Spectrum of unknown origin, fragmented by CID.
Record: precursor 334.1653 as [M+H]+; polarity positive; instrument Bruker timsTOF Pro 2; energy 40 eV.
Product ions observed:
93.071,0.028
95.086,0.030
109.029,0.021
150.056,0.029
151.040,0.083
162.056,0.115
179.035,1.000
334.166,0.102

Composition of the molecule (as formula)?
C18H23NO5
Please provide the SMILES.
CC1N(C(=O)c2cccc(OCC(=O)O)c2)CCC12CCOCC2
Library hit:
2-(3-{1-methyl-8-oxa-2-azaspiro[4.5]decane-2-carbonyl}phenoxy)acetic acid
